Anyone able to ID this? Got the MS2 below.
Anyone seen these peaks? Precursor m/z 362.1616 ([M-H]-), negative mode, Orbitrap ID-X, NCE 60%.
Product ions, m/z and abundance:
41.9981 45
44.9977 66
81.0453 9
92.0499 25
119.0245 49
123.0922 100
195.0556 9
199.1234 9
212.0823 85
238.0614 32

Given [M-H]-, one obtains M = 362.1616 + 1.0073 = 363.1689 Da.
With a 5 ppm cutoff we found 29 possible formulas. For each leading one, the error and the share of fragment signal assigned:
C12H25N7O4S 0.0 ppm, 78%
C20H21N5O2 -1.8 ppm, 100%
C11H23FN9O2P -2.1 ppm, 100%
C13H26N5O5P +4.7 ppm, 69%
C17H22FN5O3 -4.9 ppm, 93%
Tie-break: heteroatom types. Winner C20H21N5O2 (-1.8 ppm, RDBE 13); runner-up C11H23FN9O2P needs more element kinds.
My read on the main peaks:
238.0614 C13H8N3O2-, loss of C7H12N2
212.0823 C12H10N3O-, loss of C8H10N2O
195.0556 C12H7N2O-, loss of C8H13N3O
123.0922 C7H11N2-, loss of C13H9N3O2
119.0245 C6H3N2O-, loss of C14H17N3O
92.0499 C6H6N-, loss of C14H14N4O2
41.9981 CNO-, loss of C19H20N4O; cyanate
Each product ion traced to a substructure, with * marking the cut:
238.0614 *C(=O)Nc1cccc(C(=O)Nc2ccncc2)c1
212.0823 *Nc1cccc(C(=O)Nc2ccncc2)c1
195.0556 *c1cccc(C(=O)Nc2ccncc2)c1
123.0922 *c1cc(C(C)(C)C)[nH]n1
Formula C20H21N5O2 - structure CC(C)(C)c1cc(C(=O)Nc2cccc(C(=O)Nc3ccncc3)c2)n[nH]1.
